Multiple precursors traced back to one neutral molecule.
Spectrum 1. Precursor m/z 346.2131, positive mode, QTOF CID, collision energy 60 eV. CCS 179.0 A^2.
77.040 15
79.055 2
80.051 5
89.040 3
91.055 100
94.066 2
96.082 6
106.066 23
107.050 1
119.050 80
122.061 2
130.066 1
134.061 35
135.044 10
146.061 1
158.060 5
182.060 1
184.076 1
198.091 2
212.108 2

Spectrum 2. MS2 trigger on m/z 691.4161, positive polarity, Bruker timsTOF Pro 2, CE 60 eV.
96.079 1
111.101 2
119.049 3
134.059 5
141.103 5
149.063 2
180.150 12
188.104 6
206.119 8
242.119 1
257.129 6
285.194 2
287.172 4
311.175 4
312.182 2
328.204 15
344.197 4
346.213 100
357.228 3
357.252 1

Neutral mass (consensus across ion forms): 345.2058 from 346.2131 as [M+H]+, 345.2044 from 691.4161 as [2M+H]+
So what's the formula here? C19H27N3O3. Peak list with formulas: from the [2M+H]+ precursor, 346.213 C19H28N3O3+, 328.204 C19H26N3O2+, 257.129 C15H17N2O2+, 206.119 C12H16NO2+, 134.059 C8H8NO+. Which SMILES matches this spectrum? NC(=O)CC1(O)CCCN(C(=O)c2cccc(CN3CCCC3)c2)C1.
